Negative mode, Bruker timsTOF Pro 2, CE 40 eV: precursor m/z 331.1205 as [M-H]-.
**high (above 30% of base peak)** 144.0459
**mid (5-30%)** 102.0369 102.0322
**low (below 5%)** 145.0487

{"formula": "C19H16N4O2", "smiles": "C#CCNC(=O)c1ccc(NCc2cc(-c3ccccc3)on2)nc1", "name": "6-{[(5-phenyl-1,2-oxazol-3-yl)methyl]amino}-N-(prop-2-yn-1-yl)pyridine-3-carboxamide"}
